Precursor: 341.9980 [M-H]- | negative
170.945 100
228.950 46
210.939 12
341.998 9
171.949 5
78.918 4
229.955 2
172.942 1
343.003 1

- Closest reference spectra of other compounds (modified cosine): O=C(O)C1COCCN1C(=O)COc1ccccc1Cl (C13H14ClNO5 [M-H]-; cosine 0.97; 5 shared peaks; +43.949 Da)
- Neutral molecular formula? C13H14BrNO5
- Fragment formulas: 210.939 C8H4BrO2-; 170.945 C6H4BrO-; 78.918 Br-
- Neutral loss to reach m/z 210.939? C5H9NO3
- Substructures: carboxylic acid, amide, benzene ring, morpholine, aryl bromide
- Can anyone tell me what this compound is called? 4-[2-(3-bromophenoxy)acetyl]morpholine-3-carboxylic acid
- Inferred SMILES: O=C(O)C1COCCN1C(=O)COc1cccc(Br)c1
- Which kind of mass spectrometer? Bruker timsTOF Pro 2
- Collision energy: 20 eV
- CCS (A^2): 170.5
